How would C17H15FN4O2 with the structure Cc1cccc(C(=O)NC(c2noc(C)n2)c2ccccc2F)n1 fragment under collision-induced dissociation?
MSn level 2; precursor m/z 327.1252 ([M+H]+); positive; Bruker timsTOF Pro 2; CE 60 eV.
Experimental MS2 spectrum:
**dominant** 92.0498,120.0373,150.0355
**intermediate** 65.0387,95.0295,102.0343,122.0404,149.0512
**minor** 75.0229
CCS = 180.0
